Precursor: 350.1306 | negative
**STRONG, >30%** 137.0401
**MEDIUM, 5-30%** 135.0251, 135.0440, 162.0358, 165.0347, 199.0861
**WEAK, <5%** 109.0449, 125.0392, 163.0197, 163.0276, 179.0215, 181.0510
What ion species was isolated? [M-H]-. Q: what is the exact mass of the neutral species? 351.1383. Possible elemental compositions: C20H18FN3O2 (-1.2 ppm), C14H26ClN3O3S (-1.3 ppm), C10H24F2N3O6P (+2.3 ppm), C15H24F2NO4P (-9.2 ppm); 62 CHNOPSFCl formulas within 10 ppm. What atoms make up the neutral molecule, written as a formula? C20H18FN3O2. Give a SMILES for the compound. O=C(NCc1cnn(Cc2ccccc2)c1)C1Cc2cc(F)ccc2O1. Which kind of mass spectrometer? Bruker timsTOF Pro 2. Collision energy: 40 eV. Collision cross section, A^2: 186.5.
